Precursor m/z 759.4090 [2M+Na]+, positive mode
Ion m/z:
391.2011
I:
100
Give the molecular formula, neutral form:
C22H28N2O3
What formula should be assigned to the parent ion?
C44H56N4NaO6+
Which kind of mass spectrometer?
Bruker timsTOF Pro 2
CE:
20 eV
Collision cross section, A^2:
276.2
